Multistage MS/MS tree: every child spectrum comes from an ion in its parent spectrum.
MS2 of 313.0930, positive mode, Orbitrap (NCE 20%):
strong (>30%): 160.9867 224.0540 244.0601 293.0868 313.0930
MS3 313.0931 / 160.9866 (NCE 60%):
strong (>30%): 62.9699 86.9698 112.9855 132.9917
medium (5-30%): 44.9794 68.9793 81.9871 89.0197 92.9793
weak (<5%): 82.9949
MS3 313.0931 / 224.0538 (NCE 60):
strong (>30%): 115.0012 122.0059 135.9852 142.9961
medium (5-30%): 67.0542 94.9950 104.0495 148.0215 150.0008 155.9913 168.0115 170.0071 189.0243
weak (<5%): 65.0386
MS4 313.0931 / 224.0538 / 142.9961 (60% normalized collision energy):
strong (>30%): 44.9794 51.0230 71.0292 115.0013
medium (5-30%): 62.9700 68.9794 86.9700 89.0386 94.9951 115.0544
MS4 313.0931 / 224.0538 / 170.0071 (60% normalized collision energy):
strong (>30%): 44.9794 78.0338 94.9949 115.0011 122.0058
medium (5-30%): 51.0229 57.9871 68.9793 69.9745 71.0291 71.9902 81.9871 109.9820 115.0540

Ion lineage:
C13H15F2N4OS+, minus C7H12N4 gives C6H3F2OS+
C13H15F2N4OS+, minus C2H4FN3 gives C11H11FNOS+, minus C5H7N gives C6H4FOS+
C13H15F2N4OS+, minus C2H4FN3 gives C11H11FNOS+, minus C4H6 gives C7H5FNOS+
ADDUCT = [M+H]+
FORMULA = C13H14F2N4OS
SMILES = O=C(c1ccsc1C(F)F)N1CCCC(n2cncn2)C1
